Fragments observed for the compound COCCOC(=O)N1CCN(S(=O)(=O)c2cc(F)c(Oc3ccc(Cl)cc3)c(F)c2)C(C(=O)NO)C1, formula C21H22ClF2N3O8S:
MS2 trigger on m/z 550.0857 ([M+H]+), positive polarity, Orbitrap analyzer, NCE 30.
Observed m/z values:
{59.0488  11.7; 83.0600  4.6; 84.0679  2.5; 125.0376  3.6; 143.0687  100.0; 186.0999  15.1; 385.0242  2.2}
